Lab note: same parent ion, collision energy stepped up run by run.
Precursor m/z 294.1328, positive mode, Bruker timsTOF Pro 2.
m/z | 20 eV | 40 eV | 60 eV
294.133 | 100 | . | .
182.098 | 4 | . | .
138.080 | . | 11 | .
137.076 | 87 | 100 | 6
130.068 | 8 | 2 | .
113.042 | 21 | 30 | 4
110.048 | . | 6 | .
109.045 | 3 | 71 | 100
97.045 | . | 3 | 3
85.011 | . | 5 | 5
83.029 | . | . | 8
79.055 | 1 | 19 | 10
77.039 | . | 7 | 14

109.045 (C7H6F+) becomes the base peak at high energy, while 294.133 (C16H21FNOS+) holds that role at low energy.
1. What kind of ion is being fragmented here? [M+H-H2O]+
2. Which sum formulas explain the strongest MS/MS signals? 137.076 C9H10F+; 113.042 C6H9S+; 109.045 C7H6F+; 79.055 C6H7+; 77.039 C6H5+
3. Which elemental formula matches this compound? C16H22FNO2S
4. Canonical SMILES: CC(C)(C(=O)NCC1(O)CCSCC1)c1cccc(F)c1
